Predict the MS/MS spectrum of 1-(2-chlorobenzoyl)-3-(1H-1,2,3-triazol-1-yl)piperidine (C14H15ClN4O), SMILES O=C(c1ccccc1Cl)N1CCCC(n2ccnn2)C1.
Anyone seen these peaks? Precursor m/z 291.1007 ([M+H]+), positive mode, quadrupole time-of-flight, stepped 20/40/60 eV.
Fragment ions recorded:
mz, int, Annotation
138.996, 999, C7H4ClO+
222.069, 473, C12H13ClNO+
111.001, 341, C6H4Cl+
75.024, 32, C6H3+
291.102, 26, C14H16ClN4O+
Ion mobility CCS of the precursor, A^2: 162.8
